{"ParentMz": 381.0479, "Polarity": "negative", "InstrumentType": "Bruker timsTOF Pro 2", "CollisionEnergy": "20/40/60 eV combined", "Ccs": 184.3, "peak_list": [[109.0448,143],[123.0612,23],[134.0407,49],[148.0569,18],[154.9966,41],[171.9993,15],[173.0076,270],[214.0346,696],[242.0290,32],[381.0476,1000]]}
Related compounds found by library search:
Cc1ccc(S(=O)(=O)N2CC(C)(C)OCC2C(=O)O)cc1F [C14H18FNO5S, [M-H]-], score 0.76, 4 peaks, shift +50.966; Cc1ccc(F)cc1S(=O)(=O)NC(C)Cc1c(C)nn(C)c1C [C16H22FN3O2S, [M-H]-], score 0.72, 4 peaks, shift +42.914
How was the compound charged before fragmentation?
[M-H]-
Determine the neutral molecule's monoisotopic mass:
382.0554
Deduce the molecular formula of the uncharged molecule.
C17H16ClFN2O3S
Precursor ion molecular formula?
C17H15ClFN2O3S-
Suggested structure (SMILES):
Cc1cc(F)ccc1S(=O)(=O)NC1CCN(c2ccccc2Cl)C1=O
